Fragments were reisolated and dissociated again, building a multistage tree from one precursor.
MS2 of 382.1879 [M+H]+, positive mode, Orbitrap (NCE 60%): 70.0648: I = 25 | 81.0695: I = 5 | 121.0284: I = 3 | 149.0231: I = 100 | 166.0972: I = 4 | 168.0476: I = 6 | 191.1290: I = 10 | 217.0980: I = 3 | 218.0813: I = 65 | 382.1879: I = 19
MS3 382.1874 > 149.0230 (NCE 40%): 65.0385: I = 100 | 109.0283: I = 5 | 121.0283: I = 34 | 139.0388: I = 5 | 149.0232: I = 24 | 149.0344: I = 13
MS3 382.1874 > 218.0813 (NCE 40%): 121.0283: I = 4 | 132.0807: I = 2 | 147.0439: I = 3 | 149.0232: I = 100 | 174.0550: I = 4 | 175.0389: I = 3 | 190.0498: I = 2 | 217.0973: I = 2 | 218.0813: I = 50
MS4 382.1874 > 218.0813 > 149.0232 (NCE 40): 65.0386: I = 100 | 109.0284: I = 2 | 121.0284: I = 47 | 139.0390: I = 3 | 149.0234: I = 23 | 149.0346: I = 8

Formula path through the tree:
C20H24N5O3+ -(C12H19N5)-> C8H5O3+
C20H24N5O3+ -(C8H12N4)-> C12H12NO3+ -(C4H7N)-> C8H5O3+
FORMULA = C20H23N5O3
SMILES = CCC1CN2C=NC(N3CCN(C(=O)c4ccc5c(c4)OCO5)CC3)=CC2=N1
